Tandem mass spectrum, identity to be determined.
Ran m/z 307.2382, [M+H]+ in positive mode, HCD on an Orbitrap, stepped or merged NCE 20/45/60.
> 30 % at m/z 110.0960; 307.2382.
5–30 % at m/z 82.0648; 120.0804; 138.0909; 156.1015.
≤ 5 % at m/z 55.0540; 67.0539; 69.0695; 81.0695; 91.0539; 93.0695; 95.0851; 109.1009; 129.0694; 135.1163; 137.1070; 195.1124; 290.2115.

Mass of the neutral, [M+H]+ basis: 307.2382 - 1.0073 = 306.2309 Da
The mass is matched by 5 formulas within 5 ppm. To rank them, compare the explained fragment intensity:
C18H30N2O2 +0.6 ppm, 98%
C11H30N8S -1.6 ppm, 78%
C15H31FN2O3 -3.1 ppm, 3%
C13H31ClN6 +3.4 ppm, 2%
The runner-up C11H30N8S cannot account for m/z 138.0909, which C18H30N2O2 explains as C8H12NO+.
Assigned: C18H30N2O2; ppm error +0.6; rings + double bonds 5.
Main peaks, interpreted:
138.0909 C8H12NO+, loss of C10H19NO
137.1070 C8H13N2+, loss of C10H18O2
120.0804 C8H10N+, loss of C10H21NO2
110.0960 C7H12N+, loss of C11H19NO2
93.0695 C7H9+, loss of C11H22N2O2
82.0648 C5H8N+, loss of C13H23NO2
81.0695 C6H9+, loss of C12H22N2O2
67.0539 C5H7+, loss of C13H24N2O2
Interpreted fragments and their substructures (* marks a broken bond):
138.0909 *C(=O)C12CCCC1NCC2
110.0960 *C12CCCC1NCC2
Our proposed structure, O=C(NC1CCC2(CCOCC2)CC1)C12CCCC1NCC2, matches the formula C18H30N2O2.
